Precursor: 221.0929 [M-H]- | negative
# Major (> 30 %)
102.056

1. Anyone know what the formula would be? C11H14N2O3
2. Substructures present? carboxylic acid; urea; benzene ring
3. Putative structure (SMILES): OC(=O)C(C)(C)NC(=O)Nc1ccccc1
4. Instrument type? Orbitrap ID-X
5. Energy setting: NCE 60
